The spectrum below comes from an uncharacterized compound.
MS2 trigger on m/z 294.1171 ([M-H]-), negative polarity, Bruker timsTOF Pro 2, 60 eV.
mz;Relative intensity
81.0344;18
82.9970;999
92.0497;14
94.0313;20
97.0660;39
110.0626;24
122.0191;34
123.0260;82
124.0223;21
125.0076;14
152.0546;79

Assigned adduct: [M-H]-. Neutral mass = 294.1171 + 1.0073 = 295.1244 Da.
10 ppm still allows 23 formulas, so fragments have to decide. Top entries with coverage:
C15H21NO3S +0.5 ppm, 100%
C8H21N7OS2 -1.8 ppm, 100%
C10H22ClN5OS +3.4 ppm, 100%
C10H16F3N5O2 -4.2 ppm, 100%
C11H17N7OS +9.6 ppm, 100%
C8H21N7OS2 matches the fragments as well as C15H21NO3S; still, the formula is C15H21NO3S (+0.5 ppm, RDBE 6).
Reading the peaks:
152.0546 C8H10NS-, loss of C7H10O3
123.0260 C7H7S-, loss of C8H13NO3
122.0191 C7H6S-, loss of C8H14NO3
97.0660 C6H9O-, loss of C9H11NO2S
82.9970 C4H3S-, loss of C11H17NO3
The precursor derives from 3,3-dimethyl-5-oxo-5-[2-(thiophen-2-yl)pyrrolidin-1-yl]pentanoic acid (C15H21NO3S), SMILES CC(C)(CC(=O)O)CC(=O)N1CCCC1c1cccs1.
